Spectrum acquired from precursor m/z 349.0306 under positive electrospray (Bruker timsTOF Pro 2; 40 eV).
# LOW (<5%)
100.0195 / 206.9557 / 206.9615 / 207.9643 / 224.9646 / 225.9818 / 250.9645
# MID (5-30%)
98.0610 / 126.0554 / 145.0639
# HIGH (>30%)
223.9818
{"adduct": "[M+H]+", "formula": "C14H13BrN4O2", "smiles": "CN1CCC(C(=O)Nc2ccc3cc(Br)cnc3n2)C1=O", "name": "N-(6-bromo-1,8-naphthyridin-2-yl)-1-methyl-2-oxopyrrolidine-3-carboxamide"}
